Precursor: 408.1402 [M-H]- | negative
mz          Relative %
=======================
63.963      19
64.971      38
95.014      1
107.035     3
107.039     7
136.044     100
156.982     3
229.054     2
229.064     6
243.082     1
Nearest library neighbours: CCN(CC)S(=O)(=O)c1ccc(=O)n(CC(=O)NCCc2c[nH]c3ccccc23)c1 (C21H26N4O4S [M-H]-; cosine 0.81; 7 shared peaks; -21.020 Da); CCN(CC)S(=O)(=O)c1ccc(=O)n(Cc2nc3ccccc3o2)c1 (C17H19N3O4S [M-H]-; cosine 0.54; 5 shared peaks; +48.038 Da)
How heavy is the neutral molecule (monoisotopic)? 409.1472
Possible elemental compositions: C19H24FN3O4S (+0.8 ppm), C18H26ClF2NO5 (+1.8 ppm), C11H29ClN5O7P (-4.5 ppm), C18H27F3NO2PS (+5.5 ppm); 148 CHNOPSFCl formulas within 10 ppm
Proposed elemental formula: C19H24FN3O4S
Note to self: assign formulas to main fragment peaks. 136.044 C4H10NO2S-; 64.971 HO2S-; 63.963 O2S-
Q: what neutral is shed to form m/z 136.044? C15H13FN2O2
Q: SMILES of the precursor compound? CCN(CC)S(=O)(=O)c1ccc(=O)n(CC(=O)NCCc2ccc(F)cc2)c1
Which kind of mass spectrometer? Bruker timsTOF Pro 2
Energy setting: 40 eV
CCS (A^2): 192.0
